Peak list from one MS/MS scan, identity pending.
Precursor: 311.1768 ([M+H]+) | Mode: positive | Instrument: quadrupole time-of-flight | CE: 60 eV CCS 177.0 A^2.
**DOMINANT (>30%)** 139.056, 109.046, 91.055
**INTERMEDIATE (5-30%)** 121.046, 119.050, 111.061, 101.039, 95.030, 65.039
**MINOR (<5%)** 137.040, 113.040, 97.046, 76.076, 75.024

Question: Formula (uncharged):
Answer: C16H23FN2O3
Question: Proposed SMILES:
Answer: CC(CO)NC(=O)NC(C)c1ccc(OCC2CC2)c(F)c1
